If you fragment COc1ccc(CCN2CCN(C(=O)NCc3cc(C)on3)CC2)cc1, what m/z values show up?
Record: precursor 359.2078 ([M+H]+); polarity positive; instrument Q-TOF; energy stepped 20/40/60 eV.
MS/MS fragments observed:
77.0399[31]; 79.0554[47]; 103.0549[60]; 105.0706[164]; 120.0577[42]; 135.0810[680]; 221.1658[999]
Ion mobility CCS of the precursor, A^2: 183.4
